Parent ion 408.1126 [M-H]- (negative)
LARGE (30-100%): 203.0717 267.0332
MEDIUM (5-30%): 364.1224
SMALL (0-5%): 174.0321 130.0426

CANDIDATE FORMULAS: C19H23NO7S (+0.9 ppm), C18H24ClF3NO2P (+3.3 ppm), C15H25FN3O5PS (-9.2 ppm); 175 CHNOPSFCl formulas within 10 ppm
FORMULA: C19H23NO7S
PRECURSOR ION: C19H22NO7S-
SMILES: OC(=O)C1CCCCCN1S(=O)(=O)c1ccc2oc(C(=O)OCC)c(C)c2c1
INSTRUMENT: Bruker timsTOF Pro 2
COLLISION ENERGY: 40 eV
CCS: 199.2
